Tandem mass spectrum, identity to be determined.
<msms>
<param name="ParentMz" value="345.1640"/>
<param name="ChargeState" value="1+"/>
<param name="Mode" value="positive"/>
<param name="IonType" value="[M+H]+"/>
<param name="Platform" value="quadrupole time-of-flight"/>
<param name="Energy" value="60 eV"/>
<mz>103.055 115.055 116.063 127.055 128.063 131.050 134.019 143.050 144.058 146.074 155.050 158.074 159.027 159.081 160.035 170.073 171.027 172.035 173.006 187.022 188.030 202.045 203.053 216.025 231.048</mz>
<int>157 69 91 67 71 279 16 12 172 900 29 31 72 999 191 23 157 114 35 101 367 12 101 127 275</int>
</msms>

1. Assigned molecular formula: C19H24N2O2S
2. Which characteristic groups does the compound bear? amide; methoxy; primary amine; benzene ring; piperidine; thiophene
3. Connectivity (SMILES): COc1ccc(-c2cc(C(=O)N3CCC(N)CC3C)sc2C)cc1
